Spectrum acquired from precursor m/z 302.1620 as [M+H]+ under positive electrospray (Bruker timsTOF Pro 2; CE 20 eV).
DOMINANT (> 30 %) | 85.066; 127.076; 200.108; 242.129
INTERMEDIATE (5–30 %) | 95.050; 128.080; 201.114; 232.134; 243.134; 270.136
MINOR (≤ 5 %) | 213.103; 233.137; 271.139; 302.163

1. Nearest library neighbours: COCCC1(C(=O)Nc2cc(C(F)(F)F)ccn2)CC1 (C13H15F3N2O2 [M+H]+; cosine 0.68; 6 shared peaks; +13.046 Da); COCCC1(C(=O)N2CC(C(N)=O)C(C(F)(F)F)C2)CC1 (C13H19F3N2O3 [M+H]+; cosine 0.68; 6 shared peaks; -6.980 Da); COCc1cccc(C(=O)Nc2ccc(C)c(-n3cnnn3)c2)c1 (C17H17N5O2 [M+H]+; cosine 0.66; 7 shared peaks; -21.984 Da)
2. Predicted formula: C15H19N5O2
3. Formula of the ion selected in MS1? C15H20N5O2+
4. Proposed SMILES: COCCC1(C(=O)Nc2ccc(Cc3nnn[nH]3)cc2)CC1
